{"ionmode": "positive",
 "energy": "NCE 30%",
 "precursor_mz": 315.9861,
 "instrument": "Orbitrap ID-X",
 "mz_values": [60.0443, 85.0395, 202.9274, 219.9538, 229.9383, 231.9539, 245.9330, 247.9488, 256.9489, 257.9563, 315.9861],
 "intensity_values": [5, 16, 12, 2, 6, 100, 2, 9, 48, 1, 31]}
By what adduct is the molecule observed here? [M+H]+. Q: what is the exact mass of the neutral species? 314.9789. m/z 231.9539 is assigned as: C6H7BrN3S+. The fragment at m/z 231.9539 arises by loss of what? C3H4N2O. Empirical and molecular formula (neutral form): C9H10BrN5OS. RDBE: 7. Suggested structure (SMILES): c1(Br)cnc(SC)nc1NCc1nnc(C)o1. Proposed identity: 5-bromo-N-[(5-methyl-1,3,4-oxadiazol-2-yl)methyl]-2-(methylsulfanyl)pyrimidin-4-amine.
